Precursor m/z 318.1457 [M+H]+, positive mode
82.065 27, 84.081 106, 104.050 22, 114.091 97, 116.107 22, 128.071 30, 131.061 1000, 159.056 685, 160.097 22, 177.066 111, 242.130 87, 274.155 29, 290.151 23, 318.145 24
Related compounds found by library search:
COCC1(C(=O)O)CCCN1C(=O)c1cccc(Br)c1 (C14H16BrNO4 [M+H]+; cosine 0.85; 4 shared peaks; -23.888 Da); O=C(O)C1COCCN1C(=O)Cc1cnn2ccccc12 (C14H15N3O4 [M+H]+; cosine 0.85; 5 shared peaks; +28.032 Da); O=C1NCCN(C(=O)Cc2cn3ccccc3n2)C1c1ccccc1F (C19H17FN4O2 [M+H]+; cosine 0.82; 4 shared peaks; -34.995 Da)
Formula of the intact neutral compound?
C16H19N3O4
Which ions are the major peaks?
159.056 C9H7N2O+, 131.061 C8H7N2+, 84.081 C5H10N+
Give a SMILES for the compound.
COCC1(C(=O)O)CCCN1C(=O)Cc1c[nH]c2ncccc12
Instrument:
Bruker timsTOF Pro 2
Which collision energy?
40 eV
Collision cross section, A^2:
175.1
